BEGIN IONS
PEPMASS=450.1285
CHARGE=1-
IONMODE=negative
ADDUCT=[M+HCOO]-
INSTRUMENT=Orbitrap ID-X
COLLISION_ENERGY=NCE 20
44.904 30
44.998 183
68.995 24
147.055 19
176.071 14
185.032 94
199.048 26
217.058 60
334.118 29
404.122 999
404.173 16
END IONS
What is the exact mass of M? 405.1300
Assigned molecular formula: C20H18F3N3O3
Unsaturation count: 12
Assigned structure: O=C(Cn1c(C(F)(F)F)nc2ccccc21)NCc1ccc2c(c1)OCCCO2
Identify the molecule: N-[(3,4-DIHYDRO-2H-1,5-BENZODIOXEPIN-7-YL)METHYL]-2-[2-(TRIFLUOROMETHYL)-1H-1,3-BENZODIAZOL-1-YL]ACETAMIDE
